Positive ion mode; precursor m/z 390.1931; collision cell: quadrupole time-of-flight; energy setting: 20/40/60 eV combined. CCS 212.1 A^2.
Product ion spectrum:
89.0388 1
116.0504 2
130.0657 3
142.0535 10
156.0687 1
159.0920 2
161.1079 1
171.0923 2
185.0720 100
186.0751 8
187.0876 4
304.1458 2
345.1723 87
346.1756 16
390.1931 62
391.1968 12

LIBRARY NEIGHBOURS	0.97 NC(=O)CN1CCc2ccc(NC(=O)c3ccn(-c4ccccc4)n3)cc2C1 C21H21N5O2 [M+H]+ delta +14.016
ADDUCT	[M+H]+
CANDIDATE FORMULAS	C13H25FN9O2P (+1.4 ppm), C22H23N5O2 (+1.7 ppm), C22H31NOS2 (+2.9 ppm), C21H27NO6 (+5.1 ppm), C13H33Cl2N7S (-9.5 ppm); 77 CHNOPSFCl formulas within 10 ppm
FORMULA	C22H23N5O2
FRAGMENTS	345.1723 C21H21N4O+; 185.0720 C11H9N2O+; 142.0535 C9H6N2+
NEUTRAL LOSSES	CH3NO (formamide (or NH3 + CO)) to 345.1723
SMILES	N1(CC(N)=O)CCc2ccc(NC(=O)c3cc(C)n(-c4ccccc4)n3)cc2C1
